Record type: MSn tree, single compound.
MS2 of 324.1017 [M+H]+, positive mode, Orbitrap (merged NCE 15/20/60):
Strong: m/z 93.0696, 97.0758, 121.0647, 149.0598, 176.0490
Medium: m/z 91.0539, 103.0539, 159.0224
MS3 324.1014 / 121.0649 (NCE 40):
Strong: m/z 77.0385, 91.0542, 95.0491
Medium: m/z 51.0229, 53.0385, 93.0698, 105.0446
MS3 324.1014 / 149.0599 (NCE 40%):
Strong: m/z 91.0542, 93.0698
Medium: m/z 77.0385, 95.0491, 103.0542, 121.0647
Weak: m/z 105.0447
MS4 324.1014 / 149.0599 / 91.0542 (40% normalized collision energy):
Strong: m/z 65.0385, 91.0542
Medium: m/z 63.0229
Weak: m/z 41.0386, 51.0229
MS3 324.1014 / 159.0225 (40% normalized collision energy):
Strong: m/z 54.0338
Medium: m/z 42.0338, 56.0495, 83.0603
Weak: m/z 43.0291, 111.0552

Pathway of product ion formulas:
C14H18N3O4S+, minus C6H9N3O3S gives C8H9O+
C14H18N3O4S+, minus C5H9N3O2S gives C9H9O2+, minus C2H2O2 gives C7H7+
C14H18N3O4S+, minus C9H11NO2 gives C5H7N2O2S+
Q: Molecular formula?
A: C14H17N3O4S
Q: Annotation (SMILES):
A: Cc1cnn(C)c1S(=O)(=O)NCc1ccccc1CC(=O)O
